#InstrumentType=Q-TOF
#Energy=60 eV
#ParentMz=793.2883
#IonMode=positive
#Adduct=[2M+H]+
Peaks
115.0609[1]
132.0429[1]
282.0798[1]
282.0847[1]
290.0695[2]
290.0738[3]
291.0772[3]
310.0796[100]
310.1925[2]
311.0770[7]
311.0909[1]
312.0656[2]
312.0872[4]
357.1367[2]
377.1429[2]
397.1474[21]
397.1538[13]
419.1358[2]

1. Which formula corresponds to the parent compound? C18H19F3N4O3
2. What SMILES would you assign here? Cc1ccc(NC(=O)c2c(C(F)(F)F)n[nH]c2C)cc1C(=O)N1CCOCC1
3. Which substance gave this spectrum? 5-methyl-N-[4-methyl-3-(morpholine-4-carbonyl)phenyl]-3-(trifluoromethyl)-1H-pyrazole-4-carboxamide
